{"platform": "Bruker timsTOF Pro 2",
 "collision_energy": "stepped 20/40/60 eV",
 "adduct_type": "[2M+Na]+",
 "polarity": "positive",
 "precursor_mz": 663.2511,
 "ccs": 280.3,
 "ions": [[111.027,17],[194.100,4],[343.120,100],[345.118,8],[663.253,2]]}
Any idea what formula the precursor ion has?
C30H40N8NaO4S2+
Identify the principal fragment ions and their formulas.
343.120 C15H20N4NaO2S+; 194.100 C11H16NS+; 111.027 C6H7S+
The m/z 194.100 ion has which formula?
C11H16NS+
Based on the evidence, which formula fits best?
C15H20N4O2S
Does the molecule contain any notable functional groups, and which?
ester; methoxy; tertiary amine; piperidine; thiophene
Candidate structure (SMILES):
n1(C2CCN(Cc3ccc(C)s3)CC2)cc(C(=O)OC)nn1
